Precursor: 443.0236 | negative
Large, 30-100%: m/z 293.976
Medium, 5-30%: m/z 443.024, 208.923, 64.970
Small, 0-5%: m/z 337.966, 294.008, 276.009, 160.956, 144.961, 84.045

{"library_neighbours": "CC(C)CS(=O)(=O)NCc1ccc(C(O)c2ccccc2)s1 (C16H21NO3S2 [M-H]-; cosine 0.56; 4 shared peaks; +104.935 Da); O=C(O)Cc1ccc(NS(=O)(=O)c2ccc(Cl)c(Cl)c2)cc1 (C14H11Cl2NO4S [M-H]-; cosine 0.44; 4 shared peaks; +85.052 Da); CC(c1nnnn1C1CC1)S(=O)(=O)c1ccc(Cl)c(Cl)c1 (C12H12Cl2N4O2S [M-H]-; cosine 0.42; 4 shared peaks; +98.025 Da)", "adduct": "[M-H]-", "neutral_mass": "444.0313", "candidate_formulas": "C18H18Cl2N2O5S (-1.1 ppm), C12H17Cl2F3N2O8 (-1.2 ppm), C11H19F2O12PS (+1.3 ppm), C16H10FN8O3PS (-2.1 ppm), C16H17ClN4O5S2 (-4.5 ppm); 195 CHNOPSFCl formulas within 5 ppm", "formula": "C18H18Cl2N2O5S", "smiles": "COc1ccc(NC(=O)c2cc(S(=O)(=O)N3CCOCC3)c(Cl)cc2Cl)cc1", "instrument": "Orbitrap ID-X", "collision_energy": "NCE 20"}
